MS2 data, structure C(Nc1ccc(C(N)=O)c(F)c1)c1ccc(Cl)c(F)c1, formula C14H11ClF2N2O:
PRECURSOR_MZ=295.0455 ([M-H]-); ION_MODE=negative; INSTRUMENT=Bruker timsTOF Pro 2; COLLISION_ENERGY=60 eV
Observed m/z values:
65.9988[33] | 88.0189[42] C6H2N- | 89.0258[38] C6H3N- | 90.0348[36] C6H4N- | 108.9851[1000] C6H2Cl- | 116.0135[166] C7H2NO- | 118.0296[63] C7H4NO- | 128.9915[151] C6H3ClF-
Collision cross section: 163.6
